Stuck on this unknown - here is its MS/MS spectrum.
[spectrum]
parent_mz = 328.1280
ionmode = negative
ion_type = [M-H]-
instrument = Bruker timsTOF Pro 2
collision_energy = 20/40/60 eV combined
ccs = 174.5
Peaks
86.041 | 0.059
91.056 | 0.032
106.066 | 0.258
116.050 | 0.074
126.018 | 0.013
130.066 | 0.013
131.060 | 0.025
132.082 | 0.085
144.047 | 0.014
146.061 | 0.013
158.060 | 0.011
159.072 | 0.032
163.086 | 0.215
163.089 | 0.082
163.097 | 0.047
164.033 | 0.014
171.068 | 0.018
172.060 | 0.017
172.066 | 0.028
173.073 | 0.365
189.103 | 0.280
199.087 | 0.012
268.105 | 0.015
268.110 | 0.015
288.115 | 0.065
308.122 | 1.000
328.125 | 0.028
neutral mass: 329.1351
precursor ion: C15H17F3N3O2-
fragments: 308.122 C15H16F2N3O2-; 189.103 C11H13N2O-; 106.066 C7H8N-
neutral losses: FH (hydrogen fluoride) to 308.122
formula: C15H18F3N3O2
rdbe: 7
groups: amide; lactam; aniline nitrogen; benzene ring; trifluoromethyl
smiles: c1(NC2CCN(CC(F)(F)F)C2=O)ccc(C)cc1C(=O)NC
